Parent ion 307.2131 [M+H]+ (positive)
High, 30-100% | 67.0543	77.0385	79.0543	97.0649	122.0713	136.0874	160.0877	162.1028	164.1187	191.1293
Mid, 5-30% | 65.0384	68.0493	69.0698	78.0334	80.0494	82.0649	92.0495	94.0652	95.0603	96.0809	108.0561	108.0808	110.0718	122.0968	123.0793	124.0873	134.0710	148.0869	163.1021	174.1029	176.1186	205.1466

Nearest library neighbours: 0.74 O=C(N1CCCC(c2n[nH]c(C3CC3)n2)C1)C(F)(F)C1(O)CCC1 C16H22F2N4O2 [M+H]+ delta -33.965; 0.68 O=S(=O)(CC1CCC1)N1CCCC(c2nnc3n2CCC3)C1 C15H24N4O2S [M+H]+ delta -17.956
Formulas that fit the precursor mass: C16H26N4O2 (+0.8 ppm), C14H25F3N4 (+8.8 ppm), C16H31FO2S (+9.6 ppm); 12 CHNOPSFCl formulas within 10 ppm
Predicted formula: C16H26N4O2
Annotate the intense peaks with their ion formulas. 164.1187 C9H14N3+; 162.1028 C9H12N3+; 136.0874 C7H10N3+; 97.0649 C6H9O+; 77.0385 C6H5+
2D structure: OC1(CN2CCCC(c3n[nH]c(C4CC4)n3)C2)CCOCC1
MS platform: Bruker timsTOF Pro 2
Energy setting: 60 eV
CCS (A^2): 170.7
